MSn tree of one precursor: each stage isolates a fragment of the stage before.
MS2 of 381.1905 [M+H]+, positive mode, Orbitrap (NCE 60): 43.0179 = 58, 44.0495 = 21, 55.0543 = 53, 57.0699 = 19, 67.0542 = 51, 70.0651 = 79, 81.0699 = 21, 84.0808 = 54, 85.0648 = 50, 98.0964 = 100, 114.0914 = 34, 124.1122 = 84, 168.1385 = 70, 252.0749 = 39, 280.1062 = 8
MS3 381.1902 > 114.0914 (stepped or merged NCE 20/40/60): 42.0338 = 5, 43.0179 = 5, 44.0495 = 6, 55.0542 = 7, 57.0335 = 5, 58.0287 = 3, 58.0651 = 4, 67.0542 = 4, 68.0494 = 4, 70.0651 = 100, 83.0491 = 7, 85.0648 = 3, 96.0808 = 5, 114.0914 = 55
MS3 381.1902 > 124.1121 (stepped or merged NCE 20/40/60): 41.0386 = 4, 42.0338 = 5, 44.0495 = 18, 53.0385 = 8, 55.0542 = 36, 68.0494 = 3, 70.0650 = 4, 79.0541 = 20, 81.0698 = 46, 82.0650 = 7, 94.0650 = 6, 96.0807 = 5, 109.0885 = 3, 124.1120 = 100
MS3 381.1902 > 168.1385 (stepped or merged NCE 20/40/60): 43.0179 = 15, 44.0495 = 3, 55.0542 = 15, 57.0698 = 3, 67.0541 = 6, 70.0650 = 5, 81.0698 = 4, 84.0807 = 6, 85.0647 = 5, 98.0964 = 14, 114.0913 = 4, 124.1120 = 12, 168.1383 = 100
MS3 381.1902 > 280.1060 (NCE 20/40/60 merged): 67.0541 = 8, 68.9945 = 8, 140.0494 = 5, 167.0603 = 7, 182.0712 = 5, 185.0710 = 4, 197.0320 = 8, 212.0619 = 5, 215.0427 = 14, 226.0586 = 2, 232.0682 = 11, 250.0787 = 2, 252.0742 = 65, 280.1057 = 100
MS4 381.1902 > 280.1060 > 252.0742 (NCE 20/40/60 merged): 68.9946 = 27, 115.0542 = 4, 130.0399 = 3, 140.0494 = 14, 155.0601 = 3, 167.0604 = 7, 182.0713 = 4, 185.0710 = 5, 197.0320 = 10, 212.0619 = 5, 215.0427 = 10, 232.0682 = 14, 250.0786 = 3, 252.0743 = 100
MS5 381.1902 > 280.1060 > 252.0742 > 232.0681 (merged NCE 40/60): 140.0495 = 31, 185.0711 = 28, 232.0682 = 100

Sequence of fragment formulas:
C19H24F3N4O+ -(C13H12F3N3)-> C6H12NO+
C19H24F3N4O+ -(C11H10F3N3O)-> C8H14N+
C19H24F3N4O+ -(C9H6F3N3)-> C10H18NO+
C19H24F3N4O+ -(C5H11NO)-> C14H13F3N3+ -(C2H4)-> C12H9F3N3+ -(FH)-> C12H8F2N3+
Molecular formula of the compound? C19H23F3N4O. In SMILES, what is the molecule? FC(F)(F)c1nc(NC2CCN(CC3CCCO3)CC2)c2ccccc2n1.
